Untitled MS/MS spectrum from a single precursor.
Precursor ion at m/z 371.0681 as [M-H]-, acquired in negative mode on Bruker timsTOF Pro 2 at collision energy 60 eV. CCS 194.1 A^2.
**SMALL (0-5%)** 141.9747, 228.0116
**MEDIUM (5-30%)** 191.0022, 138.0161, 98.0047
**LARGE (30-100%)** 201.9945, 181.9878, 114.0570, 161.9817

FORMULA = C16H15F3N2O3S
GROUPS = carboxylic acid, amide, benzene ring, pyrrolidine, thiazole, trifluoromethyl
SMILES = C(F)(F)(F)c1ccc2sc(CCC(=O)N3CCC(C(=O)O)C3)nc2c1
